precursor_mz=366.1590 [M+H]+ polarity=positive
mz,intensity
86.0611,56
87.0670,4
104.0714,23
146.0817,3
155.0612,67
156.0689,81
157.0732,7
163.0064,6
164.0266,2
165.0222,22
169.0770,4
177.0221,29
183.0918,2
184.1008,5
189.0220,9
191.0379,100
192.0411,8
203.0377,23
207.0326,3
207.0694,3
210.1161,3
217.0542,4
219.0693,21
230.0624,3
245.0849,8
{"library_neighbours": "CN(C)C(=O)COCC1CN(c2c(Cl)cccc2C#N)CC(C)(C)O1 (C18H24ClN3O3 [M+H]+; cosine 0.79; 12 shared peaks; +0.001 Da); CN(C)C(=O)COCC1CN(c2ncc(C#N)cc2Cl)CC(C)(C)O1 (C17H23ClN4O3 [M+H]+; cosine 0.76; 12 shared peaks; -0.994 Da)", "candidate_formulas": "C13H21F2N5O5 (+1.8 ppm), C18H24ClN3O3 (+3.0 ppm), C16H23F4N3S (-8.6 ppm); 70 CHNOPSFCl formulas within 10 ppm", "formula": "C18H24ClN3O3", "smiles": "CC1(C)CN(c2ccc(C#N)c(Cl)c2)CC(COCC(=O)N(C)C)O1", "instrument": "Bruker timsTOF Pro 2", "collision_energy": "40 eV", "ccs": "185.7"}
